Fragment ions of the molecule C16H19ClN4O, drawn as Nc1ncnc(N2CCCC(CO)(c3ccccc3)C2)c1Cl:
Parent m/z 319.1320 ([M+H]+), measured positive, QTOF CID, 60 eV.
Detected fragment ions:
dominant (30-100%)	91.055, 118.017, 128.062, 129.009, 129.070, 144.020, 145.028, 157.028
intermediate (5-30%)	95.048, 100.990, 115.055, 117.009, 127.055, 130.017, 137.083, 141.070, 142.078, 143.025, 171.043
Ion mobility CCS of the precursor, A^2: 169.2
